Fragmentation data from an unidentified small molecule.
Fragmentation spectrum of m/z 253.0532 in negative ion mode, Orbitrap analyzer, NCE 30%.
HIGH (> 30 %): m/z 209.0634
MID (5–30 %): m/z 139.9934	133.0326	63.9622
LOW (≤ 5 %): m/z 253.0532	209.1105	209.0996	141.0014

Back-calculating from [M-H]-, 253.0532 + 1.0073 yields a neutral mass of 254.0605 Da.
Considering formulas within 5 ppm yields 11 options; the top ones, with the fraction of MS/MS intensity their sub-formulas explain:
C7H15ClN4O2S +0.2 ppm, 28%
C12H14O4S -3.2 ppm, 99%
C10H8F2N4O2 -4.2 ppm, 75%
The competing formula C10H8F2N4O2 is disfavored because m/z 139.9934, explained by C12H14O4S as C6H4O2S-, is not a subformula ion of it.
C12H14O4S explains the most fragment signal, so it is taken as the formula (-3.2 ppm, 6 rings plus double bonds).
Fragment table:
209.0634 C11H13O2S-, loss of carbon dioxide (CO2)
141.0014 C6H5O2S-, loss of C6H8O2
139.9934 C6H4O2S-, loss of C6H9O2
133.0326 C5H9O2S-, loss of C7H4O2
63.9622 O2S-, loss of C12H13O2
Best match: O=C(O)c1ccc(S(=O)(=O)C2CCCC2)cc1 [C12H14O4S]
